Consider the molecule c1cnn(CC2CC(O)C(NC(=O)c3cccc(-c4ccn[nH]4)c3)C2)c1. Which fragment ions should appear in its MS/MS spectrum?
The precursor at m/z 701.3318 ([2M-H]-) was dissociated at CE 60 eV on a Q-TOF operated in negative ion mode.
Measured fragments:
strong (>30%): 282.125 350.162
medium (5-30%): 67.028 143.062 254.129
